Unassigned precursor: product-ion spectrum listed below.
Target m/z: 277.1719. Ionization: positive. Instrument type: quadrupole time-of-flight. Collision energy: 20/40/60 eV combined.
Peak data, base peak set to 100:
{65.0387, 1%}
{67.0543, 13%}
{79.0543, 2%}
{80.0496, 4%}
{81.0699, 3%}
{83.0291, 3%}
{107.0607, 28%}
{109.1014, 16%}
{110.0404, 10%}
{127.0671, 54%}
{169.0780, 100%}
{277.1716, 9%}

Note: [M+H]+ assumed; M = 277.1719 - 1.0073 = 276.1646 Da.
Candidates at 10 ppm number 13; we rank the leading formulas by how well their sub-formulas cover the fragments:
C16H21FN2O +3.0 ppm, 100%
C14H26FO2P -3.0 ppm, 82%
C18H25Cl +0.5 ppm, 58%
C9H18F2N8 +8.6 ppm, 57%
m/z 110.0404 -> C6H5FN+ (from C16H21FN2O); no match within C14H26FO2P.
Since C16H21FN2O explains more fragment intensity than any rival, it was chosen (+3.0 ppm, RDBE 7).
Consistent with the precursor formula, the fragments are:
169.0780 C8H10FN2O+, loss of C8H12
127.0671 C6H8FN2+, loss of C10H14O
109.1014 C8H13+, loss of C8H9FN2O
107.0607 C6H7N2+, loss of C10H15FO
67.0543 C5H7+, loss of C11H15FN2O
Cleavage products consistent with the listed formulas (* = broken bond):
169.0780 *Nc1ccc(F)c(NC(C)=O)c1
127.0671 *Nc1ccc(F)c(N*)c1
109.1014 *C1CCC2CCCC12
67.0543 *C1CCCC1*
Taken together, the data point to CC(=O)Nc1cc(NC2CCC3CCCC32)ccc1F (C16H21FN2O).
